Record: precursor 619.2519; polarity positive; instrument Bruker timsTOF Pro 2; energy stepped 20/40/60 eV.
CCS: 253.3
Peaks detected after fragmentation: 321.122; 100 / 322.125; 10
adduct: [2M+Na]+
neutral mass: 298.1317
formula: C17H18N2O3
fragments: 321.122 C17H18N2NaO3+
